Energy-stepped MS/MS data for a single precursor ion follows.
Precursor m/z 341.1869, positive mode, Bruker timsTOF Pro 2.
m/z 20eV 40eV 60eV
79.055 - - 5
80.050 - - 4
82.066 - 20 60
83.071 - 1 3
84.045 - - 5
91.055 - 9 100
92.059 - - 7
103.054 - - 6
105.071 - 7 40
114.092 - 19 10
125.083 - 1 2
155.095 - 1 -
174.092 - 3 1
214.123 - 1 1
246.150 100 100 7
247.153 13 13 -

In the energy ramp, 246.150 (C15H20NO2+) starts as the base peak and 91.055 (C7H7+) ends as it.
Question: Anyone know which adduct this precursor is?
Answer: [M+H]+
Question: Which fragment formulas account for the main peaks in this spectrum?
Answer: 246.150 C15H20NO2+; 114.092 C6H12NO+; 105.071 C8H9+; 91.055 C7H7+; 82.066 C5H8N+
Question: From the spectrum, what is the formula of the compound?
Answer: C20H24N2O3
Question: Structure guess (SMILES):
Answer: COC1CC(COc2cccnc2)N(C(=O)CCc2ccccc2)C1
